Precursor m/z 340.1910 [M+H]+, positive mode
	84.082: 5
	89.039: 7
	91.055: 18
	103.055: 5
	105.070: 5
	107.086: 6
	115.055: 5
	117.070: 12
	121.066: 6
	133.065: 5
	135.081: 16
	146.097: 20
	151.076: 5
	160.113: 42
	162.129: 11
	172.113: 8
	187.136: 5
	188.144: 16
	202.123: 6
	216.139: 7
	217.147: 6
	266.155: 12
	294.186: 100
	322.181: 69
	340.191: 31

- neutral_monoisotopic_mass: 339.1834
- Suggest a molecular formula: C21H25NO3
- SMILES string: CC(Oc1cccc(CO)c1)C(=O)N1CCC(c2ccccc2)CC1
- MS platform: Bruker timsTOF Pro 2
- CE: stepped 20/40/60 eV
- CCS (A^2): 189.2
